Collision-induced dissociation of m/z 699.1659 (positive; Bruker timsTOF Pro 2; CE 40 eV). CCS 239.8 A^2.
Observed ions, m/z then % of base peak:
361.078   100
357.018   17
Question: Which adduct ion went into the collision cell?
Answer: [2M+Na]+
Question: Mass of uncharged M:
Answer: 338.0878
Question: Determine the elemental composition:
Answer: C16H13F3N2O3
Question: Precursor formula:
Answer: C32H26F6N4NaO6+
